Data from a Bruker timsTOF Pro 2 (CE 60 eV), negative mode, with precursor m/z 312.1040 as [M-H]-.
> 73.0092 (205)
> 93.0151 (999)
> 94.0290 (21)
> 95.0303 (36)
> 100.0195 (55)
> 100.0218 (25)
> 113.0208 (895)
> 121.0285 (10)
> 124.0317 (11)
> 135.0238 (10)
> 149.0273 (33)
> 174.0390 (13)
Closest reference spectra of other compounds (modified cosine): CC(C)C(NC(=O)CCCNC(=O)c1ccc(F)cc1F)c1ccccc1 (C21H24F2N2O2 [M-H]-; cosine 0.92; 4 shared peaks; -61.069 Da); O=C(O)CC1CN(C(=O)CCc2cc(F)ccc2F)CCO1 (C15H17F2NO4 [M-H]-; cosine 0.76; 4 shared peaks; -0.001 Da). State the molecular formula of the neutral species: C15H17F2NO4. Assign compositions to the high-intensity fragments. 113.0208 C6H3F2-, 95.0303 C6H4F-, 93.0151 C6H2F-. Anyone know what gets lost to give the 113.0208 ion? C9H13NO4. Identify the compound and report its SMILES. O=C(O)CCN(Cc1cccc(F)c1F)C(=O)C1CCCO1.
